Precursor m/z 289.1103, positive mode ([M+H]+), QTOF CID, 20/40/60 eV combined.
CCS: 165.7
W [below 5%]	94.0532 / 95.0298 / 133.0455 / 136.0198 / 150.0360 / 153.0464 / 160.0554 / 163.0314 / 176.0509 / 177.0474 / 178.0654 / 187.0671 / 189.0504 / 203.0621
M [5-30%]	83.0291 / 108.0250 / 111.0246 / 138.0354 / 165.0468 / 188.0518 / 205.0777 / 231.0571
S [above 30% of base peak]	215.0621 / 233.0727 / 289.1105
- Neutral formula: C14H13FN4O2
- Translate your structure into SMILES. Cc1noc(C2CCN(c3nc4cc(F)ccc4o3)C2)n1
- Compound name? 5-fluoro-2-[3-(3-methyl-1,2,4-oxadiazol-5-yl)pyrrolidin-1-yl]-1,3-benzoxazole
